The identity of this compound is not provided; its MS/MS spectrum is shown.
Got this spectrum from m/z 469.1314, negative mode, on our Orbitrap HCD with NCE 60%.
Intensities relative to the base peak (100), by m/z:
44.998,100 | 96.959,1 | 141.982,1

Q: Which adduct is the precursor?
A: [M+HCOO]-
Q: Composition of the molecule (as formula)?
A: C19H25ClN4O3S
Q: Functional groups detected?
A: methoxy; sulfonamide; benzene ring; piperidine; aryl chloride
Q: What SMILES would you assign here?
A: COc1ccc(S(=O)(=O)N2CCCC(c3nnc4n3CCCCC4)C2)cc1Cl
